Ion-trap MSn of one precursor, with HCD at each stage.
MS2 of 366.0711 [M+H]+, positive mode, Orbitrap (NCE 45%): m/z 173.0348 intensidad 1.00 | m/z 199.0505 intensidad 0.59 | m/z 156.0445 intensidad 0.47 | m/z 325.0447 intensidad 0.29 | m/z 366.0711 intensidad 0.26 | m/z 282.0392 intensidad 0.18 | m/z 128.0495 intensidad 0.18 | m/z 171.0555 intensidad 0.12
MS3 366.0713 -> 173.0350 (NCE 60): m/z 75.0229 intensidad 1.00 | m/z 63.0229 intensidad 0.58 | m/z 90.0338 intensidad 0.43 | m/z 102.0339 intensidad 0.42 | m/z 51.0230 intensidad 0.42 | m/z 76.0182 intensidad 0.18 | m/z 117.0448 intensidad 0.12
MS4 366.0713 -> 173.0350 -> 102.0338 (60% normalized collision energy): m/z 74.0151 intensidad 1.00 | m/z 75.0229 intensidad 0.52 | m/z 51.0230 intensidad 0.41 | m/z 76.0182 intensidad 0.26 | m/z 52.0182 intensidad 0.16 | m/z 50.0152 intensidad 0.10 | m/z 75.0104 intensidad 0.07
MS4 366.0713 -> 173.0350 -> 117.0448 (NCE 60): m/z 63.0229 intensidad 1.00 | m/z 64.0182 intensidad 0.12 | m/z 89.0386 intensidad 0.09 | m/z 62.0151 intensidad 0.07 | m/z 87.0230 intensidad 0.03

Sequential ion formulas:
C19H13FN3O2S+ -(C10H8FNS)-> C9H5N2O2+ -(C2HNO2)-> C7H4N+
C19H13FN3O2S+ -(C10H8FNS)-> C9H5N2O2+ -(C2O2)-> C7H5N2+
{"formula": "C19H12FN3O2S", "smiles": "CC1=NN=C(c2cc3c(F)cccc3s2)c2cc3oc(=O)[nH]c3cc2C1", "name": "Afizagabar"}
